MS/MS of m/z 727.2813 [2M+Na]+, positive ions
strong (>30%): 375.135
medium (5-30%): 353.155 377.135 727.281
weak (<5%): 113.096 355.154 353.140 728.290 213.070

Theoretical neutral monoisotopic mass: 352.1457
Q: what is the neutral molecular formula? C17H24N2O4S
Groups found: amide, sulfonamide, benzene ring
Write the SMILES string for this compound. C1Cc2ccc(S(=O)(=O)NC)cc2N1C(=O)C1OCCC1C(C)C
MS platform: Bruker timsTOF Pro 2
Collision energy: stepped 20/40/60 eV
CCS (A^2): 254.8
